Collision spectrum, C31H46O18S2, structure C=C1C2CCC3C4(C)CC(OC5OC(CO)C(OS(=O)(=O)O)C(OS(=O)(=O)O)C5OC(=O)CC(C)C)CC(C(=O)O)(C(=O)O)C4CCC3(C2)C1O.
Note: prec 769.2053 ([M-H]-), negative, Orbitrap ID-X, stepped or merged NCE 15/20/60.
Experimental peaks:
59.0134 28 C2H3O2-; 71.0135 38 C3H3O2-; 79.9570 57 O3S-; 80.9648 34 HO3S-; 96.9598 999 HO4S-; 101.0605 162 C5H9O2-; 113.0241 39 C5H5O3-; 152.9861 29 C3H5O5S-; 180.9810 46 C4H5O6S-; 222.9914 41 C6H7O7S-; 241.0019 132; 301.1804 60 C19H25O3-; 525.1805 53 C25H33O10S-; 627.2493 94 C30H43O12S-; 645.2577 271 C30H45O13S-; 689.2472 581 C31H45O15S-
